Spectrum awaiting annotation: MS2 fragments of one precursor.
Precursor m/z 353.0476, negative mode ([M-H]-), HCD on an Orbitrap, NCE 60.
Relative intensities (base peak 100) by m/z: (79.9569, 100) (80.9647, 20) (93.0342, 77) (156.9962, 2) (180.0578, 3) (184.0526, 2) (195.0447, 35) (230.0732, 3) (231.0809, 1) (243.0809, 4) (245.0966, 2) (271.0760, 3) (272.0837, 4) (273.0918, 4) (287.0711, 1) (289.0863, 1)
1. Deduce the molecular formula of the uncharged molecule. C19H14O5S
2. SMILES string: O=C1C=CC(=C(c2ccc(O)cc2)c2ccccc2S(=O)(=O)O)C=C1
